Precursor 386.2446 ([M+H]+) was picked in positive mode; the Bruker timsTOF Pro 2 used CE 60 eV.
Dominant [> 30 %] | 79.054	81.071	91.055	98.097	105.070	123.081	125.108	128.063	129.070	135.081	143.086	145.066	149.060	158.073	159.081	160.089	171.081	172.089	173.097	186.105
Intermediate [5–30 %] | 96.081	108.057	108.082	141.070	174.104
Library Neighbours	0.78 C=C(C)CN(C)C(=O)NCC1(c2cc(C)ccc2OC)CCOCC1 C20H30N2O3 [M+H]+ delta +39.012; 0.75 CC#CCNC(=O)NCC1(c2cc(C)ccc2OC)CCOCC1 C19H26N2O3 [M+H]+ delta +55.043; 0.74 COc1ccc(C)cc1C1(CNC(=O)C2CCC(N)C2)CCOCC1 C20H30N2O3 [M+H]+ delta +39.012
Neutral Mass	385.2365
Formula	C22H31N3O3
Fragments	186.105 C11H12N3+; 171.081 C12H11O+; 105.070 C8H9+
Groups	methoxy, nitrile, urea, benzene ring
Smiles	COc1ccc(C)cc1C1(CNC(=O)NC2CCCCC2C#N)CCOCC1
